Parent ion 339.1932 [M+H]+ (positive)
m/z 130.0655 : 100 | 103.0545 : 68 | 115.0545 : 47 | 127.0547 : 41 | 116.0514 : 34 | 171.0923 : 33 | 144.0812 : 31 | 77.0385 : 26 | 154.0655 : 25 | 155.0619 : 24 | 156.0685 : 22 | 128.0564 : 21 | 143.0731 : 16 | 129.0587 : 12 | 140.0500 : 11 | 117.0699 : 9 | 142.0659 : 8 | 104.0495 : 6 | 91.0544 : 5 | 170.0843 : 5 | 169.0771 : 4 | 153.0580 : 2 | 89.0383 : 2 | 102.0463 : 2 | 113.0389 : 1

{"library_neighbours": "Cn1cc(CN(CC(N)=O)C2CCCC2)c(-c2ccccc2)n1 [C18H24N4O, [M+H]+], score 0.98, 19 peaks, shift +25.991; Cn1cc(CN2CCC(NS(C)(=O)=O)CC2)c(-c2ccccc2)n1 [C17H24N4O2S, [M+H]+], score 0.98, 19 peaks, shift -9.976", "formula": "C18H22N6O", "fragments": "171.0923 C11H11N2+, 156.0685 C10H8N2+, 155.0619 C10H7N2+, 154.0655 C11H8N+, 77.0385 C6H5+", "smiles": "COC1CN(Cc2cn(C)nc2-c2ccccc2)CC1c1c[nH]nn1", "instrument": "Bruker timsTOF Pro 2", "collision_energy": "60 eV", "ccs": "178.2"}
